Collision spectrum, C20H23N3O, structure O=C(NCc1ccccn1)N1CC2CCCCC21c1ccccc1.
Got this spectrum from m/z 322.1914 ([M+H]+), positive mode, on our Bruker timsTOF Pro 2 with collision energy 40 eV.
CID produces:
30-100%: [92.0498 [C6H6N+]	109.0765 [C6H9N2+]	135.0560 [C7H7N2O+]]
5-30%: [91.0546 [C7H7+]	129.0708 [C10H9+]]
